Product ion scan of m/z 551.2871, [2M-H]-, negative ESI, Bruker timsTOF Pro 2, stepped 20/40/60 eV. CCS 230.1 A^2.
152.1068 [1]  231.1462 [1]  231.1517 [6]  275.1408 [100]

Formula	C15H20N2O3
Fragments	275.1408 C15H19N2O3-, 231.1517 C14H19N2O-
Smiles	CC(NC(=O)C1CCC(C(=O)O)CC1)c1cccnc1
